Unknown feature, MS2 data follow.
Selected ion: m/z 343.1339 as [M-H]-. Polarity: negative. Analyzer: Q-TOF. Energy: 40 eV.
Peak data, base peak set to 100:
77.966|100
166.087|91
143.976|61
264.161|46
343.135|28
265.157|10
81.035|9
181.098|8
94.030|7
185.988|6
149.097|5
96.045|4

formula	C15H24N2O5S
smiles	CCCN(CC1CCCCO1)C(=O)c1cc(S(N)(=O)=O)oc1C
